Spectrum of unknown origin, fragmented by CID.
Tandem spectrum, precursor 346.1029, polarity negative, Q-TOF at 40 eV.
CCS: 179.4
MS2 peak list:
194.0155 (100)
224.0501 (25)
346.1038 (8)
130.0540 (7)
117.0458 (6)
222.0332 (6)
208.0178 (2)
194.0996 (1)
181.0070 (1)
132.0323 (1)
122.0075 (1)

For [M-H]- the neutral molecule weighs 346.1029 + 1.0073 = 347.1102.
Of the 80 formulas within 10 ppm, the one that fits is C17H18FN3O2S (-0.6 ppm, RDBE 10).
Going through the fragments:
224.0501 C9H10N3O2S-, loss of C8H7F
222.0332 C9H8N3O2S-, loss of C8H9F
194.0155 C8H6N2O2S-, loss of C9H11FN
130.0540 C8H6N2-, loss of C9H11FNO2S
117.0458 C7H5N2-, loss of C10H12FNO2S
Assign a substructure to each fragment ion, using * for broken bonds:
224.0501 *N(C)CC1=Nc2ccccc2S(=O)(=O)N1
222.0332 *N(C)CC1=Nc2ccccc2S(=O)(=O)N1
194.0155 *CC1=Nc2ccccc2S(=O)(=O)N1
Identification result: 3-({[2-(4-fluorophenyl)ethyl](methyl)amino}methyl)-2H-1lambda6,2,4-benzothiadiazine-1,1-dione (C17H18FN3O2S) with SMILES CN(CCc1ccc(F)cc1)CC1=Nc2ccccc2S(=O)(=O)N1.
